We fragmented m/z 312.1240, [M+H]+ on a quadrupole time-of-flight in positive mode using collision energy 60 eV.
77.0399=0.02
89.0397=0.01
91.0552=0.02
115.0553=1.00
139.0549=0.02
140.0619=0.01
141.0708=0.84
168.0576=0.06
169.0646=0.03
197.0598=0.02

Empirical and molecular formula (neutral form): C18H17NO4. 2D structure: O=C(O)C1CCN(C(=O)c2cccc(Oc3ccccc3)c2)C1.
